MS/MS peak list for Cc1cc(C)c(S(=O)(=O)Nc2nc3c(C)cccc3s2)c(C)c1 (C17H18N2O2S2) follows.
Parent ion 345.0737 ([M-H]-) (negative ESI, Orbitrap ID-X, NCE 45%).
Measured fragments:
High (>30%): [162.0259]
Mid (5-30%): [183.0487, 345.0741, 163.0337]
Low (<5%): [178.0209, 119.0869]
